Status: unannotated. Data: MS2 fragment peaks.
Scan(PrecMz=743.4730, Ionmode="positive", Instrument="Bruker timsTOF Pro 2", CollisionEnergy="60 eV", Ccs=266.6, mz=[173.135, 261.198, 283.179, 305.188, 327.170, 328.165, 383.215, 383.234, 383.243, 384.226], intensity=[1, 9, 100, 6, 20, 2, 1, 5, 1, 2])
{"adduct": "[2M+Na]+", "formula": "C21H32N2O3", "smiles": "Cc1cccc(CC(=O)N2CC(C)C(C)(CNC(=O)OC(C)(C)C)C2)c1", "name": "tert-butyl N-{[(3R,4S)-3,4-dimethyl-1-[2-(3-methylphenyl)acetyl]pyrrolidin-3-yl]methyl}carbamate"}
